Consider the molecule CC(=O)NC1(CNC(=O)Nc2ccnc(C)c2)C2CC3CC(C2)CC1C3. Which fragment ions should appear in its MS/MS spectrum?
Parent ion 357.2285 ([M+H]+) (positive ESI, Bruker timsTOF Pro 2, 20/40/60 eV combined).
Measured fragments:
30-100%: 135.0559 [C7H7N2O+] 164.1440 [C11H18N+] 223.1813 [C13H23N2O+]
5-30%: 109.0767 [C6H9N2+] 206.1545 [C13H20NO+] 357.2292 [C20H29N4O2+]
0-5%: 91.0546 119.0858 [C9H11+]
